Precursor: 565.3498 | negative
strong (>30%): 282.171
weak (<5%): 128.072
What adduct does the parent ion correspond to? [2M-H]-. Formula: C15H25NO4. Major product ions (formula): 282.171 C15H24NO4-. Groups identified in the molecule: carboxylic acid; amide; piperidine. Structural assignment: CC1CCCCC1OCC(=O)N1CCC(C(=O)O)CC1. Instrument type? Bruker timsTOF Pro 2. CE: 40 eV. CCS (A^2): 248.3.
